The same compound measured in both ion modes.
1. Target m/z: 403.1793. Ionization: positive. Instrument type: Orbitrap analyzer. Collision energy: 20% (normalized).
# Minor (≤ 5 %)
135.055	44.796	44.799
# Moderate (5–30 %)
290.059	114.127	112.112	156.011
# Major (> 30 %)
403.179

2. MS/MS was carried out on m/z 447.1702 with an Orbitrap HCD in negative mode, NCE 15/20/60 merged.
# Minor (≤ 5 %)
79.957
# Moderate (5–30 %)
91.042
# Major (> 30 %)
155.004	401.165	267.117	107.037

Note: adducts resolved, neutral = 402.1720 from 403.1793 as [M+H]+; 402.1720 from 447.1702 as [M+HCOO]-.
- Which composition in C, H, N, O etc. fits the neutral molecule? C20H26N4O3S
- Formula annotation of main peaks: from the [M+HCOO]- precursor, 401.165 C20H25N4O3S-; 267.117 C13H19N2O2S-; 91.042 C6H5N-
- Annotation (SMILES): CC1CC(C)CN(S(=O)(=O)c2ccc(NC(=O)NCc3cccnc3)cc2)C1
